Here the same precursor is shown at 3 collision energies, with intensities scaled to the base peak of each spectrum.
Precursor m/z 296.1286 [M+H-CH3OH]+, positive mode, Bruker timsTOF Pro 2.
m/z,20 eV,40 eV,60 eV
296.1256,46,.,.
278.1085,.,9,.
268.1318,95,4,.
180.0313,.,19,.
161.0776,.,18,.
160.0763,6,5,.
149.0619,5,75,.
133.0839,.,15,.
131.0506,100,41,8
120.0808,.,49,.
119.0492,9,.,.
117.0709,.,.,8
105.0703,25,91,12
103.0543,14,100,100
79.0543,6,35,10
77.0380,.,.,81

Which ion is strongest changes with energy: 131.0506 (C9H7O+) at the low end, 103.0543 (C8H7+) at the high end.
1. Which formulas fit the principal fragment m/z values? 268.1318 C17H18NO2+; 149.0619 C9H9O2+; 131.0506 C9H7O+; 120.0808 C8H10N+; 105.0703 C8H9+; 103.0543 C8H7+; 79.0543 C6H7+; 77.0380 C6H5+
2. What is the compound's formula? C19H21NO4
3. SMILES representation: COC(C)(C(=O)NCCc1ccc(C(=O)O)cc1)c1ccccc1
